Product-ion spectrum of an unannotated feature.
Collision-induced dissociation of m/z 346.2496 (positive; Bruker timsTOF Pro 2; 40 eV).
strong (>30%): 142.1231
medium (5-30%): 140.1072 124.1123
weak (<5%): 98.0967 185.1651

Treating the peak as [M+H]+ leaves a neutral of 346.2496 - 1.0073 = 345.2423 Da.
Accurate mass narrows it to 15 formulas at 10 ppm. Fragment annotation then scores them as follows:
C13H31N9S 0.0 ppm, 100%
C20H31N3O2 +2.0 ppm, 100%
C16H27N9 +9.8 ppm, 100%
C20H31N3O2 and C16H27N9 tie on the fragments. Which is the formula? C20H31N3O2 (+2.0 ppm, RDBE 7).
Formulas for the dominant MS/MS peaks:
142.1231 C8H16NO+, loss of C12H16N2O
140.1072 C8H14NO+, loss of C12H18N2O
124.1123 C8H14N+, loss of C12H18N2O2
Structural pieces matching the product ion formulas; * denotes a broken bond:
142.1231 *CC1CCN(CCO)CC1
140.1072 *CC1CCN(CCO)CC1
124.1123 *CCN1CCC(C*)CC1
The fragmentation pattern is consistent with CC(NCC1CCN(CCO)CC1)C(=O)N1CCc2ccccc2C1, formula C20H31N3O2.
